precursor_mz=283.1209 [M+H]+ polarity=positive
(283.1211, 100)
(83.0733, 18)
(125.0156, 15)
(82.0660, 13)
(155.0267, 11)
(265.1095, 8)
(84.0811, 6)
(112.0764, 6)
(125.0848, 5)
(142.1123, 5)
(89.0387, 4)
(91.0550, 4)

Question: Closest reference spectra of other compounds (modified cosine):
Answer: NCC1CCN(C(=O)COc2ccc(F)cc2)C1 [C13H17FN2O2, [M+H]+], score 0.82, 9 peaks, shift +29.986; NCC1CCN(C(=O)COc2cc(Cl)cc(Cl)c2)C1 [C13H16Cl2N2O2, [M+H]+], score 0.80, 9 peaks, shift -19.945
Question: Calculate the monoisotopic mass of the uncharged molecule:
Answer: 282.1135
Question: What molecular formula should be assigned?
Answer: C14H19ClN2O2
Question: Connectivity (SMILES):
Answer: Cc1cc(OCC(=O)N2CCC(CN)C2)ccc1Cl
Question: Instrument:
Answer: Bruker timsTOF Pro 2
Question: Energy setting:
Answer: stepped 20/40/60 eV
Question: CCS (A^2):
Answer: 236.0
